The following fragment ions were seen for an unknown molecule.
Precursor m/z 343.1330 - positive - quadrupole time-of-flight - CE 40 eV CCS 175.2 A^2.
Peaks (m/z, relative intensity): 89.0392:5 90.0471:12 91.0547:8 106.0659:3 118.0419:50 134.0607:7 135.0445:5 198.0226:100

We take [M+H]+, so the intact neutral weighs 343.1330 - 1.0073 = 342.1257 Da.
Formula: C15H22N2O5S, +2.3 ppm, RDBE 6 (one of 74 candidates at 10 ppm).
What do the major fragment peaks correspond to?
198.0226 C8H8NO3S+, loss of C7H15NO2
134.0607 C8H8NO+, loss of C7H15NO4S
118.0419 C8H6O+, loss of C7H17N2O4S
91.0547 C7H7+, loss of C8H16N2O5S; benzyl/tropylium
90.0471 C7H6+, loss of C8H17N2O5S
Likely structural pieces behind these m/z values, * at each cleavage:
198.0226 *C(=O)c1cccc(CS(N)(=O)=O)c1
118.0419 *Cc1cccc(C(*)=O)c1
91.0547 *Cc1cccc(*)c1
90.0471 *Cc1cccc(*)c1
Thus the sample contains {3-[2-(methoxymethyl)-6-methylmorpholine-4-carbonyl]phenyl}methanesulfonamide (C15H22N2O5S), drawn as C1(C)CN(C(=O)c2cccc(CS(N)(=O)=O)c2)CC(COC)O1.
